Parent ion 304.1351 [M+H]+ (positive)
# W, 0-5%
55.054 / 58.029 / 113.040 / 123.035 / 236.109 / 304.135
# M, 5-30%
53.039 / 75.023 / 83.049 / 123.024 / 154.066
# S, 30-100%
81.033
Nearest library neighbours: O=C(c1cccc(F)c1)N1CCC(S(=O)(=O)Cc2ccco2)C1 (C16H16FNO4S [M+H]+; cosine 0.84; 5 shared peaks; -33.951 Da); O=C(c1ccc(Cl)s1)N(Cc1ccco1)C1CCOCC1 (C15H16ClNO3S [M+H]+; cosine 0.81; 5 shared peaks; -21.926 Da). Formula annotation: C17H18FNO3. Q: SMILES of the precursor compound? O=C(c1ccccc1F)N(Cc1ccco1)C1CCOCC1. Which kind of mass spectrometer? Orbitrap ID-X, MSn scans merged into one pseudo-MS2. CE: merged NCE 15/20/40/60.
